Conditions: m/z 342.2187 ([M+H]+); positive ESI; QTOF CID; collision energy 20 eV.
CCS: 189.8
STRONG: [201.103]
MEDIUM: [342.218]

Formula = C20H27N3O2
Precursor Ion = C20H28N3O2+
Fragments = 201.103 C12H13N2O+
Smiles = COc1ccc(C(NC(=O)C2CCCCCC2)c2nccn2C)cc1
